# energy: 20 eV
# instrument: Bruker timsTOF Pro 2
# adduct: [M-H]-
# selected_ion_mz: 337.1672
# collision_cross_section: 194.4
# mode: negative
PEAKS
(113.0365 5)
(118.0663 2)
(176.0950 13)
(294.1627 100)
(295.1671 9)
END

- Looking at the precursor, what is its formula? C19H21N4O2-
- Parent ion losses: CHNO (isocyanic acid) to 294.1627
- Candidate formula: C19H22N4O2
- Suggested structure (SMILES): CC(NC(N)=O)C(=O)Nc1ccc(CN2CCc3ccccc32)cc1
